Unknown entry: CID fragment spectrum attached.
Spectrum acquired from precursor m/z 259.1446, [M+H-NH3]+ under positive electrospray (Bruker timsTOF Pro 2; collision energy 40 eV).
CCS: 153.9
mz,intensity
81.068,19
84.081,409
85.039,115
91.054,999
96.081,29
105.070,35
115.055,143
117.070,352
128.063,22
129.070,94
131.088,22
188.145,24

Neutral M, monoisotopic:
275.1634
Assignment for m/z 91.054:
C7H7+
Which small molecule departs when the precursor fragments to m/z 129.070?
C5H10N2O2
Which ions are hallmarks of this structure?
91.054 = benzyl/tropylium
Composition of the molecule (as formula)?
C15H21N3O2
rdbe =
7
Functional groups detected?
amide, imide, tertiary amine, urea, benzene ring, pyrrolidine
In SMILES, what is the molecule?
NC(=O)NC(=O)CN1CCCC1CCc1ccccc1
